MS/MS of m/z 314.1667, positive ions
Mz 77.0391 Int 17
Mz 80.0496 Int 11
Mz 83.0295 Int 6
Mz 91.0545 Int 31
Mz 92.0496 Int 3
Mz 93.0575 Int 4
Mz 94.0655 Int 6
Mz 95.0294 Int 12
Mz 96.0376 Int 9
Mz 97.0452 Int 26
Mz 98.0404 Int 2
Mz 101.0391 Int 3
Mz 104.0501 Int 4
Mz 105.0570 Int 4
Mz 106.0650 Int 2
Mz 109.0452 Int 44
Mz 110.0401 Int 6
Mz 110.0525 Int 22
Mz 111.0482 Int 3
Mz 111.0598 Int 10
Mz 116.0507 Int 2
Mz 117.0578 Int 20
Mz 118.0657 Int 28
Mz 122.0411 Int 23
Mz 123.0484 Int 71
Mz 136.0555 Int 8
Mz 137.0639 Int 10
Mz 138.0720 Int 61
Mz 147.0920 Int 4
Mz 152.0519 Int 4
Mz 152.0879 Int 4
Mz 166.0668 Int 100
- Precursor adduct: [M+H]+
- From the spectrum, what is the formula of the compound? C18H20FN3O
- What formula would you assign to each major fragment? 166.0668 C9H9FNO+; 138.0720 C8H9FN+; 123.0484 C7H6FN+; 122.0411 C7H5FN+; 117.0578 C8H7N+; 109.0452 C7H6F+; 97.0452 C6H6F+; 91.0545 C7H7+
- SMILES: CN(C)c1ccc(C(=O)N2CCCC2c2ccncc2)cc1F
- Which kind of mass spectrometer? Bruker timsTOF Pro 2
- Energy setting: 60 eV
- Collision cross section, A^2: 182.7
